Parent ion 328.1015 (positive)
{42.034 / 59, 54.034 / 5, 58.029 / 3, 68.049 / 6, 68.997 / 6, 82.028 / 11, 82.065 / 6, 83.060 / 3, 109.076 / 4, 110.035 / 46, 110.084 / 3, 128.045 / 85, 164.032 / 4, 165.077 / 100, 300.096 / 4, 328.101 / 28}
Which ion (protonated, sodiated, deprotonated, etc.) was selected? [M+H]+. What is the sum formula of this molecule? C13H12F3N5O2. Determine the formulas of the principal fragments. 165.077 C7H9N4O+, 110.035 C4H4N3O+, 82.028 C4H4NO+, 68.049 C4H6N+, 42.034 C2H4N+. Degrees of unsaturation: 9. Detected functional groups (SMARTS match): amide; pyridine; trifluoromethyl. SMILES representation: Cn1cc(C(=O)N2CC(Oc3ccnc(C(F)(F)F)c3)C2)nn1. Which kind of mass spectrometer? Orbitrap ID-X, MSn scans merged into one pseudo-MS2. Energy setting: stepped or merged NCE 15/20/30/40/60.
